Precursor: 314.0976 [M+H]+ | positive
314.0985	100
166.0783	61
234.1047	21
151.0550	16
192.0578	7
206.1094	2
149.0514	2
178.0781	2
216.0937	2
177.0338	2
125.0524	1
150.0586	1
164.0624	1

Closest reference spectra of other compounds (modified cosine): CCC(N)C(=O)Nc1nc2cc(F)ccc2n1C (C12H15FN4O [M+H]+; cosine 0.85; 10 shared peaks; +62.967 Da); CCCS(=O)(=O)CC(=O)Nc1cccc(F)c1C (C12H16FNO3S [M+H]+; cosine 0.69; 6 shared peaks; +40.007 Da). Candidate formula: C13H16FN3O3S. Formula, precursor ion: C13H17FN3O3S+. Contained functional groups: amide; sulfone; benzene ring; imidazole; aryl fluoride. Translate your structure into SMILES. CC(CS(C)(=O)=O)C(=O)Nc1nc2cc(F)ccc2n1C. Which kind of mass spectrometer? Bruker timsTOF Pro 2. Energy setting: stepped 20/40/60 eV. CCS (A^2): 165.1.
